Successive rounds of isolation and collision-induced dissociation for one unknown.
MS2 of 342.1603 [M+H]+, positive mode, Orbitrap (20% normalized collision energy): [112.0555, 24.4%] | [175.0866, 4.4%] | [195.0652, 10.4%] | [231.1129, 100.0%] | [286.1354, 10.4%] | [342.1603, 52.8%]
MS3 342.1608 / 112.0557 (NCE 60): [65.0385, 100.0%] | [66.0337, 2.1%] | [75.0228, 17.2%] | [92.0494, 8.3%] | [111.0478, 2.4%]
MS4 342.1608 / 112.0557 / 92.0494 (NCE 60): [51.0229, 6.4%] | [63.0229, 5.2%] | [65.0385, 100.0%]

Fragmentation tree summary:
C19H21FN3O2+, minus C13H14N2O2 gives C6H7FN+, minus FH gives C6H6N+
FORMULA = C19H20FN3O2
SMILES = c1c(NC(=O)Nc2ccccc2F)ccc2c1CN(C(=O)CC)CC2
